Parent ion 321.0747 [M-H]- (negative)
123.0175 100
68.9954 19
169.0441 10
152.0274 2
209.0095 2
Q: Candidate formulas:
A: C10H13F3N6OS (-1.2 ppm), C10H20ClFO8 (-3.4 ppm), C10H11ClN10O (+4.3 ppm), C13H7FN10 (-6.0 ppm); 86 CHNOPSFCl formulas within 10 ppm
Q: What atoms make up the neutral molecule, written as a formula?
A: C10H13F3N6OS
Q: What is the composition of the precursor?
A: C10H12F3N6OS-
Q: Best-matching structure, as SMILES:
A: CC(C)c1noc(C(C)Sc2nnnn2CC(F)(F)F)n1
Q: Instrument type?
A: Bruker timsTOF Pro 2
Q: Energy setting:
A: stepped 20/40/60 eV
Q: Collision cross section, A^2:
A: 161.6
